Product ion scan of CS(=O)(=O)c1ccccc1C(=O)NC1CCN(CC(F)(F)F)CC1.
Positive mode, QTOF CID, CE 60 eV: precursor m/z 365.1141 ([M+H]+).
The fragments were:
peak(76.0316, 5) peak(80.0265, 8) peak(81.0342, 13) peak(91.0551, 8) peak(92.0277, 12) peak(97.0113, 5) peak(104.0262, 20)[C7H4O+] peak(109.0289, 10) peak(110.0264, 15) peak(112.0370, 9)[C3H5F3N+] peak(120.0212, 8) peak(121.0287, 8) peak(138.0530, 5)[C5H7F3N+] peak(151.9931, 24)[C7H4O2S+] peak(166.0843, 6)[C7H11F3N+] peak(183.0115, 100)[C8H7O3S+]
CCS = 172.8
